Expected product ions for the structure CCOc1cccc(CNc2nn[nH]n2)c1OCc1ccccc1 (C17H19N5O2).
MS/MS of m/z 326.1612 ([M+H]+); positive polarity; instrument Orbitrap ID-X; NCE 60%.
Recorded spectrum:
65.0383;0.02  67.0540;0.06
79.0540;0.03  91.0540;1.00
95.0489;0.15  123.0439;0.63
123.0802;0.02  151.0754;0.06
167.0857;0.03
